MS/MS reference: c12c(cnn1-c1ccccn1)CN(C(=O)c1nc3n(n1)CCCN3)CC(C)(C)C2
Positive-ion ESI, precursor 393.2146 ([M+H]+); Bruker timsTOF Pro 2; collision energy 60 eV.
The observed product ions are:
- over 30%: 145.077 [C9H9N2+], 151.062 [C6H7N4O+], 157.065, 172.088 [C10H10N3+]
- 5 to 30%: 78.034 [C5H4N+], 118.055 [C7H6N2+], 123.031 [C4H3N4O+], 131.062, 143.062 [C9H7N2+], 170.073 [C10H8N3+], 171.080, 210.104 [C13H12N3+]
CCS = 194.3
